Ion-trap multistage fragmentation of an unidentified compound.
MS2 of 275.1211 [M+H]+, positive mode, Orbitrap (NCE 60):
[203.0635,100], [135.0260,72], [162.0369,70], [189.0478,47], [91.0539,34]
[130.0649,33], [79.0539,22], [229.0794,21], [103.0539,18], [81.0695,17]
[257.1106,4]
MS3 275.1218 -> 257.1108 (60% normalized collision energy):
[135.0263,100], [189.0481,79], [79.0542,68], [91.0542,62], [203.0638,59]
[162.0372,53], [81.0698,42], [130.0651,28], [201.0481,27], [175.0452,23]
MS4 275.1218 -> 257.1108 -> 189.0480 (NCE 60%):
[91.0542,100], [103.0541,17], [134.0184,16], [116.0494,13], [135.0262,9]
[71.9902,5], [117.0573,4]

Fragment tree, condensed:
C15H19N2OS+ -(H2O)-> C15H17N2S+ -(C5H8)-> C10H9N2S+
1. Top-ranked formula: C15H18N2OS
2. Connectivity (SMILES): OC1CCCN(c2ncc(-c3ccccc3)s2)CC1
